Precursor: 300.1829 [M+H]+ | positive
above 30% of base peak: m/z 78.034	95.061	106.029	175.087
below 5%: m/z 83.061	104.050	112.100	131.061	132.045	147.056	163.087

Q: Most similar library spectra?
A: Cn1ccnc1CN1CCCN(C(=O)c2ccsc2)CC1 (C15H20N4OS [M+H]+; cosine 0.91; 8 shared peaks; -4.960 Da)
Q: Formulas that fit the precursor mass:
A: C8H23ClFN9 (+2.4 ppm), C15H26ClN3O (-2.7 ppm), C16H21N5O (+3.4 ppm), C11H27FN3O3P (-6.0 ppm), C13H27F2NO2S (+8.6 ppm); 15 CHNOPSFCl formulas within 10 ppm
Q: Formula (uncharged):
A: C16H21N5O
Q: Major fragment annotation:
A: 106.029 C6H4NO+, 95.061 C5H7N2+, 78.034 C5H4N+
Q: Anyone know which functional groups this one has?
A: amide, tertiary amine, pyridine, imidazole
Q: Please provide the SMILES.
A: Cn1ccnc1CN1CCCN(C(=O)c2ccncc2)CC1
Q: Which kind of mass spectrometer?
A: Bruker timsTOF Pro 2
Q: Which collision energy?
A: 60 eV
